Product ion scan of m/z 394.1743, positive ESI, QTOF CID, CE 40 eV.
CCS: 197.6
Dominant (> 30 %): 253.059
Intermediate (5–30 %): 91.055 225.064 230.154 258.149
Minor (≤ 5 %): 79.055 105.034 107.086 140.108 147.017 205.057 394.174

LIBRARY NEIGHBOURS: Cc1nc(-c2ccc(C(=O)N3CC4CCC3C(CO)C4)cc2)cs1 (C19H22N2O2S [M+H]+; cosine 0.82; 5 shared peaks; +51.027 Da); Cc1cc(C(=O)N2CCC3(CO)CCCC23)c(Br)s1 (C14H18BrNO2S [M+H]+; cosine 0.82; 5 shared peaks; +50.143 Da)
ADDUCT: [M+H]+
CANDIDATE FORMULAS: C20H22F3N3O2 (+1.6 ppm), C23H21F2N3O (+4.5 ppm), C10H26F2N7O5P (-7.9 ppm); 99 CHNOPSFCl formulas within 10 ppm
FORMULA: C20H22F3N3O2
FRAGMENTS: 258.149 C16H20NO2+; 253.059 C12H8F3N2O+; 230.154 C15H20NO+; 225.064 C11H8F3N2+; 140.108 C8H14NO+
SMILES: O=C(c1ccc(Cn2ccc(C(F)(F)F)n2)cc1)N1CCC2(CO)CCCC12
